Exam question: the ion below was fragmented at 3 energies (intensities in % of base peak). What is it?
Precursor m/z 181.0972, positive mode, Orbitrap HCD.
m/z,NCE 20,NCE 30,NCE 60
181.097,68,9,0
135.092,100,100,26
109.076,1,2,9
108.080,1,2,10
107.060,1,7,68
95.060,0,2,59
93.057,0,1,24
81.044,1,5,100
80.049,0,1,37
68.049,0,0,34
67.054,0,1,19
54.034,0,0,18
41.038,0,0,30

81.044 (C4H5N2+) becomes the base peak at high energy, while 135.092 (C8H11N2+) holds that role at low energy.
{"adduct": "[M+H]+", "fragments": "135.092 C8H11N2+; 107.060 C6H7N2+; 95.060 C5H7N2+; 93.057 C6H7N+; 81.044 C4H5N2+; 80.049 C5H6N+; 41.038 C3H5+", "formula": "C9H12N2O2", "smiles": "CC(C(=O)O)n1ccc(C2CC2)n1"}
